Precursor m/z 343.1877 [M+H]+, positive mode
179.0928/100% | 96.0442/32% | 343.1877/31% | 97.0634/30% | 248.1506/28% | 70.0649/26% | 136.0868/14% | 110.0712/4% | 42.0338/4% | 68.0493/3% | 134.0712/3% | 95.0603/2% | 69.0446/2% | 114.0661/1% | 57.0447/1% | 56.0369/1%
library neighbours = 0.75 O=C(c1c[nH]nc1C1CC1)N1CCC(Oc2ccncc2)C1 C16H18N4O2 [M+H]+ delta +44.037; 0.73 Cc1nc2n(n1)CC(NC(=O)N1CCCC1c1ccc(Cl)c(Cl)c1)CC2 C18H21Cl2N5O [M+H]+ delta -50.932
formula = C17H22N6O2
smiles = Cc1nc2n(n1)CC(NC(=O)N1CCC(Oc3ccncc3)C1)CC2
instrument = Orbitrap ID-X, MSn scans merged into one pseudo-MS2
collision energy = NCE 20/30/40/60 merged
